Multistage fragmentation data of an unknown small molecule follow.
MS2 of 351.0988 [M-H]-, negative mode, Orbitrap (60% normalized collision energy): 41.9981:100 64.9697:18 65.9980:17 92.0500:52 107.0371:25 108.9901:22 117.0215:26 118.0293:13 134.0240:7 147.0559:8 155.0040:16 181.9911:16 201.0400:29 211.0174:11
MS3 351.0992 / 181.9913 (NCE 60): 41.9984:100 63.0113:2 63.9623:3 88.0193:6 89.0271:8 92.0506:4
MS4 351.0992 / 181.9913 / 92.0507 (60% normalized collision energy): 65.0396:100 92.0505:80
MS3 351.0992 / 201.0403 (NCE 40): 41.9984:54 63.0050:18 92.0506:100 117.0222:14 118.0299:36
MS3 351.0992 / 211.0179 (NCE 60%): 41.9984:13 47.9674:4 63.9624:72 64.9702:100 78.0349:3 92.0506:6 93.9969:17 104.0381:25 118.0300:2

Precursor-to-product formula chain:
C14H18F3N2O3S-, minus C7H14F3N gives C7H4NO3S-
C14H18F3N2O3S-, minus C6H11F3 gives C8H7N2O3S-
Suggest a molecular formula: C14H19F3N2O3S. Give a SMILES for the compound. CCCCN(C)S(=O)(=O)c1ccc(NC(=O)CC(F)(F)F)cc1.
